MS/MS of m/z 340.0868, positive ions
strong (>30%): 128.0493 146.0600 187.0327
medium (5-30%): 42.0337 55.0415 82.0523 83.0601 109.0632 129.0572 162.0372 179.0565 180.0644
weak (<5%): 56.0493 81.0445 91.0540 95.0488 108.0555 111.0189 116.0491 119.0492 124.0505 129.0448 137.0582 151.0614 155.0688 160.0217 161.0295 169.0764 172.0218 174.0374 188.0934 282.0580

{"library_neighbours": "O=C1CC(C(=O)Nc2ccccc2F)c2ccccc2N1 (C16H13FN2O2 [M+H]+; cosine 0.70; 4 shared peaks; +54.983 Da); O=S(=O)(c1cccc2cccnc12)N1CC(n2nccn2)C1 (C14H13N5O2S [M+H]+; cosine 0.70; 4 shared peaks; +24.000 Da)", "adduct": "[M+H]+", "formula": "C16H13N5O2S", "smiles": "c12ccccc1ccc(Sc1nc3c(c(=O)[nH]c(=O)n3C)n1C)n2", "instrument": "Orbitrap ID-X", "collision_energy": "NCE 60%"}
